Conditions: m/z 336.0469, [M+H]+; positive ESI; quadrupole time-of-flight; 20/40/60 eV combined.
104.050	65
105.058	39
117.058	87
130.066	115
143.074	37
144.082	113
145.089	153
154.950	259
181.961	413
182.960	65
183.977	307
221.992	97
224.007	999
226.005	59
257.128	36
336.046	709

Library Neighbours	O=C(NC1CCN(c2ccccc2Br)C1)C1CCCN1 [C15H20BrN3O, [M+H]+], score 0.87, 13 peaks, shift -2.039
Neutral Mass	335.0382
Formula	C13H14BrN5O
Fragments	224.007 C10H11BrN+, 183.977 C7H7BrN+, 181.961 C7H5BrN+
Smiles	O=C(NC1CCN(c2ccccc2Br)C1)c1c[nH]nn1
